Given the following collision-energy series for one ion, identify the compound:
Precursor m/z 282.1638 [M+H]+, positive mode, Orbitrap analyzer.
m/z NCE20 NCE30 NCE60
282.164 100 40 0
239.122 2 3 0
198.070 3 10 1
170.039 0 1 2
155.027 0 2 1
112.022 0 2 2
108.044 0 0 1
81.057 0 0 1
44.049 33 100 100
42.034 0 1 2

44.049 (C2H6N+) becomes the base peak at high energy, while 282.164 (C14H24N3OS+) holds that role at low energy.
Q: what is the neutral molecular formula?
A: C14H23N3OS
Q: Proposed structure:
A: CCCCCCOc1nsnc1C1=CCCN(C)C1
Q: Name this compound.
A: Xanomeline
